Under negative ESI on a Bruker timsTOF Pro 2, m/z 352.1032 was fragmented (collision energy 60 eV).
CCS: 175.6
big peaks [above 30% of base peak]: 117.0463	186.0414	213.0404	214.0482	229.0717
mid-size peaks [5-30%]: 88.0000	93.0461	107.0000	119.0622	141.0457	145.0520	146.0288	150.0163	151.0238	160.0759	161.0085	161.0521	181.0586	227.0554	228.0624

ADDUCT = [M-H]-
FORMULA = C15H14F3N5O2
SMILES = Cc1nc2nc(C(F)(F)F)nn2c(C)c1CC(=O)NCc1ccco1
